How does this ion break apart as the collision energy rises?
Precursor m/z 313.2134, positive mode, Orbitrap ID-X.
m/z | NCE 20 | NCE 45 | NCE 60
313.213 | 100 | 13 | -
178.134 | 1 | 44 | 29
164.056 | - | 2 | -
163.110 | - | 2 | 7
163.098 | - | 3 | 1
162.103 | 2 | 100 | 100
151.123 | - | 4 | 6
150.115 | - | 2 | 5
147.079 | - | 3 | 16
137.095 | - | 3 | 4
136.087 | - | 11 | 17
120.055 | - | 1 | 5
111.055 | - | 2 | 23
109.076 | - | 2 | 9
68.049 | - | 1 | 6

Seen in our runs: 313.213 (C17H25N6+) tops the low-energy scan, 162.103 (C9H12N3+) tops the high-energy scan.
Q: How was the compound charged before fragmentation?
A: [M+H]+
Q: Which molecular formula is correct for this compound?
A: C17H24N6
Q: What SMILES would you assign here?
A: Cc1cnc(N2CCN(c3cc(C)nc(C(C)C)n3)CC2)nc1
